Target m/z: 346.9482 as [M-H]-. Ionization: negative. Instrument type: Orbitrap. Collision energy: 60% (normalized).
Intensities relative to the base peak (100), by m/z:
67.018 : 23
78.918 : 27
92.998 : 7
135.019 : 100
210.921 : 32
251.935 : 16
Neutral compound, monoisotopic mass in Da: 347.9568. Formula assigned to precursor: C14H8BrN2O2S-. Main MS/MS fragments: 251.935 C9H5BrN2S-; 78.918 Br-; 67.018 C4H3O-. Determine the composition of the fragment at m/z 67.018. C4H3O-. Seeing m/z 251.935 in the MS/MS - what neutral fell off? C5H3O2. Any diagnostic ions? 78.918 = bromide. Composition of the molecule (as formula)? C14H9BrN2O2S. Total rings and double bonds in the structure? 11. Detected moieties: amide; benzene ring; furan; thiazole; aryl bromide. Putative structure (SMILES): s1cc(-c2ccc(Br)cc2)nc1NC(=O)c1ccco1.
